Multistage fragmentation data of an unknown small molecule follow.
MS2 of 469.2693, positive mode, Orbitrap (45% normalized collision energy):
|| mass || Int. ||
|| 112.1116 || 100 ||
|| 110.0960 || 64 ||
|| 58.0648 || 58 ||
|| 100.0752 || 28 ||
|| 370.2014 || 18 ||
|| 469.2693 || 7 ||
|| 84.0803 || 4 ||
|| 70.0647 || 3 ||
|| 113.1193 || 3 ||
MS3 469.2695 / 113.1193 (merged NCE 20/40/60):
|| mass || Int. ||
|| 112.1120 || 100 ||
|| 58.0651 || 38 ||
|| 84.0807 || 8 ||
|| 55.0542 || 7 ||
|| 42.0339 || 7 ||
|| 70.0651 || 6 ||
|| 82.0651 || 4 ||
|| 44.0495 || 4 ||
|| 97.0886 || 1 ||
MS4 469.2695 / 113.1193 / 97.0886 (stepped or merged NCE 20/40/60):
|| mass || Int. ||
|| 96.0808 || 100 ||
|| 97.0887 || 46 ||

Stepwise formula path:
C27H37N2O5+, minus C20H22NO5 gives C7H15N+, minus CH4 gives C6H11N+
Precursor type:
[M+H]+
Molecular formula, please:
C27H36N2O5
What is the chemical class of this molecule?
Organoheterocyclic compounds > Benzoxazepines
Write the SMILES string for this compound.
CCC(=O)N1CCOc2c(cc(-c3ccc(OC)c(OC)c3)cc2OCC2CCCN(C)C2)C1
Putative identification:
I-CBP112
